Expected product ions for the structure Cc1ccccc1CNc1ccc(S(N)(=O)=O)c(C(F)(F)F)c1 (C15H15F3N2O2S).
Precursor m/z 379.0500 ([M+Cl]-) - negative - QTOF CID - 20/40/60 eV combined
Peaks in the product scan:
strong (>30%): 343.073 [C15H14F3N2O2S-]
medium (5-30%): 239.010 238.005 160.039 [C7H5F3N-] 114.021 175.047 134.028 174.045
weak (<5%): 198.997 154.037 77.965 [NO2S-]
